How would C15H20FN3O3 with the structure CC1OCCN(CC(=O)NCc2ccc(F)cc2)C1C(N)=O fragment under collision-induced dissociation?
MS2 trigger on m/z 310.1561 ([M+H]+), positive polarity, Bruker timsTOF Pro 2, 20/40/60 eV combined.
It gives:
[
[84.0448,4%],
[99.0685,7%],
[100.0762,11%],
[109.0454,9%],
[112.0761,67%],
[157.0982,5%],
[265.1357,100%],
[310.1571,5%]
]
